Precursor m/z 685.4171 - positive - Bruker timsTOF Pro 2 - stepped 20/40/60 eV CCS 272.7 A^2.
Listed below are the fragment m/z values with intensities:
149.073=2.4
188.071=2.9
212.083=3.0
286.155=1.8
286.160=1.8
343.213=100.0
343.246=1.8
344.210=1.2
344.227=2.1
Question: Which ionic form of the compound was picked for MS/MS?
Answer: [2M+H]+
Question: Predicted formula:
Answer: C19H26N4O2
Question: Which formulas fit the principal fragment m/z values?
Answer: 343.213 C19H27N4O2+; 212.083 C12H10N3O+
Question: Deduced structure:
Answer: Cc1cc(NC(=O)c2cc(C(C)C)on2)cc(N2CCN(C)CC2)c1
Question: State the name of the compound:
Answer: N-[3-methyl-5-(4-methylpiperazin-1-yl)phenyl]-5-(propan-2-yl)-1,2-oxazole-3-carboxamide
